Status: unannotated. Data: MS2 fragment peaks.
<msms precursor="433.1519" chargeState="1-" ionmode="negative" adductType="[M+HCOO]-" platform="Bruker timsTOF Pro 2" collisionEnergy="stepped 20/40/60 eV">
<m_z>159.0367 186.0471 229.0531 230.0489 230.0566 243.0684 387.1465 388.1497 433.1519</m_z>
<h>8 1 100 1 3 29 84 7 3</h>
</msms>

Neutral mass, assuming [M+HCOO]-: 433.1519 - 44.9982 = 388.1537 Da.
Of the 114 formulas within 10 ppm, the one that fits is C19H21FN4O4 (-2.5 ppm, RDBE 11).
Fragment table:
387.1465 C19H20FN4O4-, loss of formic acid from the adduct (CH2O2)
243.0684 C12H8FN4O-, loss of C8H14O5
229.0531 C11H6FN4O-, loss of C9H16O5
We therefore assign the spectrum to C(O)(COC1CCOCC1)Cn1cnc2c(cnn2-c2ccc(F)cc2)c1=O, a compound of formula C19H21FN4O4.
